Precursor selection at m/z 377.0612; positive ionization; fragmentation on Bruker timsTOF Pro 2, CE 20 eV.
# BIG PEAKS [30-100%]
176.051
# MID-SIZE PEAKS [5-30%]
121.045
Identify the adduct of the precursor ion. [M+H]+. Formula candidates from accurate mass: C17H13FN2O5S (+2.7 ppm), C13H17F4O4PS (+4.8 ppm), C17H16ClF3O2S (+7.3 ppm); 185 CHNOPSFCl formulas within 10 ppm. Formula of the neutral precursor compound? C17H13FN2O5S. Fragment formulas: 176.051 C10H7FNO+. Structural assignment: NS(=O)(=O)c1ccc(C(=O)OCc2ncc(-c3ccc(F)cc3)o2)cc1. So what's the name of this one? [5-(4-fluorophenyl)-1,3-oxazol-2-yl]methyl 4-sulfamoylbenzoate.
